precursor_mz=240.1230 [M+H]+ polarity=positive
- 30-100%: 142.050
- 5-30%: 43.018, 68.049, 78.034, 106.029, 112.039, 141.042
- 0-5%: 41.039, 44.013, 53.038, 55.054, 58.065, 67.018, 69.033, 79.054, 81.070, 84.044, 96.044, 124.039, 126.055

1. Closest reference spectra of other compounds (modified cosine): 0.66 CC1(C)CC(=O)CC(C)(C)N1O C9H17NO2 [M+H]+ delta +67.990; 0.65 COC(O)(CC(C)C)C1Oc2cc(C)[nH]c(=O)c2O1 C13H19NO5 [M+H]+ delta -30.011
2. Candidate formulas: C12H17NO4 (-0.1 ppm), C7H18ClN5O2 (+3.4 ppm), C6H18N5O3P (+4.2 ppm), C9H18FNO5 (-4.9 ppm); 5 CHNOPSFCl formulas within 5 ppm
3. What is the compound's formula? C12H17NO4
4. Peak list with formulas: 142.050 C6H8NO3+; 141.042 C6H7NO3+; 112.039 C5H6NO2+; 106.029 C6H4NO+; 96.044 C5H6NO+; 79.054 C6H7+; 78.034 C5H4N+; 43.018 C2H3O+
5. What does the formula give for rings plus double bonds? 5
6. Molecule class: Organoheterocyclic compounds > Pyridines and derivatives > Hydropyridines
7. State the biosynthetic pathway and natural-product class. Alkaloids; Nicotinic acid alkaloids
8. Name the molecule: Dihydroisoflavipucine
9. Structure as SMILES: Cc1cc2c(c(=O)[nH]1)OC(C(O)CC(C)C)O2
10. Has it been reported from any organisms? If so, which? Aspergillus terreus
11. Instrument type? Orbitrap ID-X
12. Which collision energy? NCE 60%
